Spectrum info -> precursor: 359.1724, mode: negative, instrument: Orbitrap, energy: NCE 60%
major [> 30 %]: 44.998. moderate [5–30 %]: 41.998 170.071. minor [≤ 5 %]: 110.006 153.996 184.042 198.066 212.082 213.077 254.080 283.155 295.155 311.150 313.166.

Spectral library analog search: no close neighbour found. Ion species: [M+HCOO]-. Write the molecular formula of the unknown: C17H22N4O2. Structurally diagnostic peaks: 41.998 = cyanate. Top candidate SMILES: CCC(C)C(CO)NC(=O)c1cccc(Nc2ncccn2)c1.
